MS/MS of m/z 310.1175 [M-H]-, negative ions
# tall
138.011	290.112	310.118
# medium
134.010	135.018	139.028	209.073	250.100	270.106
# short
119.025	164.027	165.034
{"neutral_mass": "311.1245", "formula": "C15H16F3N3O", "smiles": "Cc1ccccc1CC(C)NC(=O)c1nc[nH]c1C(F)(F)F", "instrument": "Bruker timsTOF Pro 2", "collision_energy": "20/40/60 eV combined", "ccs": "171.7"}
